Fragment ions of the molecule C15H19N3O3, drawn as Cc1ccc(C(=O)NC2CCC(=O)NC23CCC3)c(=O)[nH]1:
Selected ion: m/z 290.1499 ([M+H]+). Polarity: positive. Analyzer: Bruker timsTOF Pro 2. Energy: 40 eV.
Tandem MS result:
mass | rel. int.
80.0495 | 6
82.0653 | 10
84.0811 | 4
93.0701 | 3
94.0653 | 6
95.0857 | 5
96.0805 | 3
108.0449 | 12
110.0606 | 7
110.0967 | 7
136.0395 | 100
138.0916 | 20
